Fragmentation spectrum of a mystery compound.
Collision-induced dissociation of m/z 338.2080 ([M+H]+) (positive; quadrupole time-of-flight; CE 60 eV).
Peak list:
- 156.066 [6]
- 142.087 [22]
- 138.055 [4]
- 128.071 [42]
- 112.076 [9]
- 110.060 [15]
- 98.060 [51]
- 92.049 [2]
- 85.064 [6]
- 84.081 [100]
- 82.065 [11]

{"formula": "C17H27N3O4", "smiles": "CC1(C(=O)O)CCN(C(=O)C2CCCN(C(=O)N3CCCC3)C2)C1"}
